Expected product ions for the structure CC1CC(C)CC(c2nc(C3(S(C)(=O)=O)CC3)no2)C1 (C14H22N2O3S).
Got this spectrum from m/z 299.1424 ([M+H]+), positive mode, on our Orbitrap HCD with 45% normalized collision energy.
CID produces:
S (over 30%)	69.0696
M (5 to 30%)	111.1165,55.0540,148.0753,127.0500,91.0539
W (up to 5%)	79.0209,41.0385,61.0104,219.1492,136.1118,57.0697
